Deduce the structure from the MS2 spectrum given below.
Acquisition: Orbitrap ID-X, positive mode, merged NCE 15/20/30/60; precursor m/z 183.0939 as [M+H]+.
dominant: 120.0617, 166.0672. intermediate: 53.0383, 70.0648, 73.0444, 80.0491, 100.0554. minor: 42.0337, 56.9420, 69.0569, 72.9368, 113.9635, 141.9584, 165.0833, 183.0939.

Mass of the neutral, [M+H]+ basis: 183.0939 - 1.0073 = 182.0866 Da
A 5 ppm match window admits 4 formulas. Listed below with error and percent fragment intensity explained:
C6H12F2N2O2 -0.3 ppm, 84%
C11H15Cl +2.2 ppm, 2%
C7H16FO2P -3.1 ppm, 6%
C7H16FO2P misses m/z 120.0617; C6H12F2N2O2 gets it as C5H8F2N+.
The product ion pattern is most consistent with C6H12F2N2O2 (mass error -0.3 ppm, RDBE 1).
The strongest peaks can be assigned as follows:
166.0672 C6H10F2NO2+, loss of ammonia (H3N)
165.0833 C6H11F2N2O+, loss of water (H2O)
120.0617 C5H8F2N+, loss of CH5NO2
100.0554 C5H7FN+, loss of CH6FNO2
70.0648 C4H8N+, loss of C2H5F2NO2
69.0569 C4H7N+, loss of C2H6F2NO2
Pieces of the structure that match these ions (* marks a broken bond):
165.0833 *C(=O)C(N)(CCCN)C(F)F
Our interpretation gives Eflornithine (C6H12F2N2O2): NCCCC(N)(C(=O)O)C(F)F
